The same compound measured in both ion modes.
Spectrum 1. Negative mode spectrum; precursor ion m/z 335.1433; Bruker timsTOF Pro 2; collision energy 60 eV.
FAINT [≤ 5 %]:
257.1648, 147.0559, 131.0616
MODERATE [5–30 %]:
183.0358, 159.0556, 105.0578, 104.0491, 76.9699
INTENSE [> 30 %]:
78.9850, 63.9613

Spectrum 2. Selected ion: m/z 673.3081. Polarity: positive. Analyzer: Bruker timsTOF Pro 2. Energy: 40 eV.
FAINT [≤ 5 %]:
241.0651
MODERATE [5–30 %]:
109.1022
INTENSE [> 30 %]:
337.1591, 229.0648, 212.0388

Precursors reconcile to 336.1506 from 335.1433 as [M-H]-; 336.1504 from 673.3081 as [2M+H]+.
Question: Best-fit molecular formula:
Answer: C17H24N2O3S
Question: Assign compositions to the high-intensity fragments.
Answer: from the [M-H]- precursor, 183.0358 C8H9NO2S-, 104.0491 C7H6N-, 78.9850 CH3O2S-, 76.9699 CHO2S-, 63.9613 O2S-
Question: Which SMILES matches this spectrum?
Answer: N(C(=O)c1ccc(C)c(NS(C)(=O)=O)c1)C1CC12CCCCC2
